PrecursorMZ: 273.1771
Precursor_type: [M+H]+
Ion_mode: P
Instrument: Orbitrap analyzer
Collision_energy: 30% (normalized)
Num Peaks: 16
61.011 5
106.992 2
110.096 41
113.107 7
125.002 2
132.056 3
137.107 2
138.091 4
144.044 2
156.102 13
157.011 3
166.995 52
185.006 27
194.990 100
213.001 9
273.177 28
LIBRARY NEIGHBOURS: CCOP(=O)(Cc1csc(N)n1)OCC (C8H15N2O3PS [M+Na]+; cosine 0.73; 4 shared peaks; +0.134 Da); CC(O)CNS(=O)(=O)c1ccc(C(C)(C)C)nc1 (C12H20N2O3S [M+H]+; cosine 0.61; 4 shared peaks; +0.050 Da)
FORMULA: C14H22F2N2O
